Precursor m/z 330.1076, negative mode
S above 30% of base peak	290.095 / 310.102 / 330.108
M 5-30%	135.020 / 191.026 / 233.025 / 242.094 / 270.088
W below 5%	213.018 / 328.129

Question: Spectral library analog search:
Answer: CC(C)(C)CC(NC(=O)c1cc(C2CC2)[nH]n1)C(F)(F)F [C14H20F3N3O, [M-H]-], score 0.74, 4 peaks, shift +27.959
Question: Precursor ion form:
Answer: [M-H]-
Question: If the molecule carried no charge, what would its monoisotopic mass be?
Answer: 331.1144
Question: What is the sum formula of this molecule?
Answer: C14H16F3N3O3
Question: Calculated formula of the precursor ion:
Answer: C14H15F3N3O3-
Question: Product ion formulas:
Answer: 310.102 C14H14F2N3O3-, 290.095 C14H13FN3O3-, 135.020 C6H3N2O2-
Question: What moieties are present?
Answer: amide; pyridine; trifluoromethyl
Question: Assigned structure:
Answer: CC(C)CN(CC(F)(F)F)C(=O)Cn1c(=O)oc2cccnc21
Question: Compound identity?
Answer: N-(2-methylpropyl)-2-{2-oxo-2H,3H-[1,3]oxazolo[4,5-b]pyridin-3-yl}-N-(2,2,2-trifluoroethyl)acetamide
Question: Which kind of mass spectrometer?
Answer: Bruker timsTOF Pro 2
Question: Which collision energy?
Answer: 20 eV
Question: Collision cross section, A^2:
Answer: 170.3
